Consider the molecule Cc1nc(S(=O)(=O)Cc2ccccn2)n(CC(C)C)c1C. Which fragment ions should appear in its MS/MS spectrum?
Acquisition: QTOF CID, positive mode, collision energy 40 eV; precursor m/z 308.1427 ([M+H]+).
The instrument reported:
92.0501 100 C6H6N+
97.0769 31 C5H9N2+
110.0847 11 C6H10N2+
111.1048 10
143.0284 22 C5H7N2OS+
152.1313 9 C9H16N2+
153.1393 25 C9H17N2+
188.1188 20
